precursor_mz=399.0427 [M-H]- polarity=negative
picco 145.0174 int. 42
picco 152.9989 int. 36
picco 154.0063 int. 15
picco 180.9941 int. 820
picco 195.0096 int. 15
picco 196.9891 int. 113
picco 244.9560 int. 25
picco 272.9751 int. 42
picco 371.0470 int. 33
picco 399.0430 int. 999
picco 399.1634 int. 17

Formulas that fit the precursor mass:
C16H17ClN2O6S (+1.0 ppm), C11H17FN4O7S2 (-5.7 ppm), C11H19F3O8S2 (+6.6 ppm); 261 CHNOPSFCl formulas within 10 ppm
Determine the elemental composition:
C16H17ClN2O6S
MS2 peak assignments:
371.0470 C15H16ClN2O5S-, 272.9751 C9H6ClN2O4S-
Can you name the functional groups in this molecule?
lactam, methoxy, sulfonamide, benzene ring, furan, aryl chloride
Assigned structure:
O=S(=O)(c1cc2c(cc1Cl)NC(=O)CO2)N(CCOC)Cc1ccco1
MS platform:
Bruker timsTOF Pro 2
Collision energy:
20/40/60 eV combined
Collision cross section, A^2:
186.7
